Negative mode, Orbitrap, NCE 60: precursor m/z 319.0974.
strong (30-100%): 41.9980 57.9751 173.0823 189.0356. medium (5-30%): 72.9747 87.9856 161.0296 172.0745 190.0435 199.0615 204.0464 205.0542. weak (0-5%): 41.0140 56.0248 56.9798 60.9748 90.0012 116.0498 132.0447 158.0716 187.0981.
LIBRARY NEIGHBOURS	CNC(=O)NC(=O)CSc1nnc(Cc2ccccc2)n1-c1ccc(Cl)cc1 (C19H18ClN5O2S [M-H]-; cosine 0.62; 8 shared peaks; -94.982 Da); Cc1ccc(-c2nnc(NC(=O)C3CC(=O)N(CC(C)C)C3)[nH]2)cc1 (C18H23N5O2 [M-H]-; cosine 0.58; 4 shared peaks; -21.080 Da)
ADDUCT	[M-H]-
CANDIDATE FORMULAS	C8H17ClN10S (0.0 ppm), C8H16F4N6OS (+1.4 ppm), C15H17ClN4O2 (+2.1 ppm), C13H16N6O2S (-2.7 ppm), C14H22Cl2N2O2 (-3.6 ppm); 36 CHNOPSFCl formulas within 5 ppm
FORMULA	C13H16N6O2S
FRAGMENTS	205.0542 C9H9N4S-, 204.0464 C9H8N4S-, 189.0356 C9H7N3S-, 57.9751 CNS-, 41.9980 CNO-
DIAGNOSTIC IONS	41.9980 = cyanate
GROUPS	amide; imide; urea; thioether; benzene ring
SMILES	CNC(=O)NC(=O)CSc1nnc(-c2ccc(C)cc2)n1N
